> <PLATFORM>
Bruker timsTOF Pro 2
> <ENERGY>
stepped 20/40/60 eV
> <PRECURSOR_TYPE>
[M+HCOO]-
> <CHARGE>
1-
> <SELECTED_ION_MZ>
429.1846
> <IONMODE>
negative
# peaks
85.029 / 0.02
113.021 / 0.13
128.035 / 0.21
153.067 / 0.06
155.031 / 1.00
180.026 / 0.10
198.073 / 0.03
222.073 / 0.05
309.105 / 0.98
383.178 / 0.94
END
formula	C19H26F2N2O4
smiles	CC(C)(C)OC(=O)NC(C)(C)C(=O)N1CCOC(c2ccc(F)c(F)c2)C1
